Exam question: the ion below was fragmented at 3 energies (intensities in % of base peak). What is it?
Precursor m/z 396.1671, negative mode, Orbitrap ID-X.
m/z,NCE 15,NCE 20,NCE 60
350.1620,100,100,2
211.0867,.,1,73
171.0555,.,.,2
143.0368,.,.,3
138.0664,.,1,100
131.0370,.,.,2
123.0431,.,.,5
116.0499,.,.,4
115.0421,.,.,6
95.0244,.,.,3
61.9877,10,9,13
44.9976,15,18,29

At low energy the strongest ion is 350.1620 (C19H20N5O2-), but at high energy 138.0664 (C6H8N3O-) outgrows it.
ADDUCT: [M+HCOO]-
FRAGMENTS: 350.1620 C19H20N5O2-, 211.0867 C13H11N2O-, 138.0664 C6H8N3O-
FORMULA: C19H21N5O2
SMILES: CN(C)c1cncc(OC2CCN(C(=O)c3ccc4[nH]ccc4c3)C2)n1
